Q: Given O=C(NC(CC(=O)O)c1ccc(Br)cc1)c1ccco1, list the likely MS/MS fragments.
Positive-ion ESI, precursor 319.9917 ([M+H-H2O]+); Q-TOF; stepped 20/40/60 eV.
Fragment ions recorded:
(78.048,4) [C6H6+]  (94.029,5) [C5H4NO+]  (95.014,100) [C5H3O2+]  (102.048,43) [C8H6+]  (184.963,5)  (277.980,6)  (280.985,5)
